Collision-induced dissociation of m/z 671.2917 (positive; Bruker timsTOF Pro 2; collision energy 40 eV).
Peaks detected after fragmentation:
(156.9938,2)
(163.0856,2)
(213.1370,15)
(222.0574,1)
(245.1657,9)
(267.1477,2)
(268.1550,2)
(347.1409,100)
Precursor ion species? [2M+Na]+. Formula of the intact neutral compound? C16H24N2O3S. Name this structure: 1-[2-(cyclohexylimino)-4-methyl-1,2-dihydropyridin-1-yl]-2-methanesulfonylpropan-1-one. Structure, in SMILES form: S(C)(=O)(=O)C(C)C(=O)n1ccc(C)cc1=NC1CCCCC1.
